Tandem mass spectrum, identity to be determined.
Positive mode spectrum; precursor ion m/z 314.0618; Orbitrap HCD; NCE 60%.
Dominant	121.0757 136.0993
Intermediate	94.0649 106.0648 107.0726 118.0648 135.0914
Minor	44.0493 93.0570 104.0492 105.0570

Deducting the [M+H]+ adduct from the precursor gives 314.0618 - 1.0073 = 313.0545 Da.
Formula: C12H15N3O3S2, -3.1 ppm, RDBE 7 (one of 33 candidates at 5 ppm).
Product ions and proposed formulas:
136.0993 C8H12N2+, loss of C4H4NO3S2
135.0914 C8H11N2+, loss of C4H5NO3S2
121.0757 C7H9N2+, loss of C5H7NO3S2
118.0648 C8H8N+, loss of C4H8N2O3S2
107.0726 C7H9N+, loss of C5H7N2O3S2
106.0648 C7H8N+, loss of C5H8N2O3S2
94.0649 C6H8N+, loss of C6H8N2O3S2
Answer: C12H15N3O3S2, COc1cc(S(=O)(=O)Nc2ccccc2N(C)C)sn1
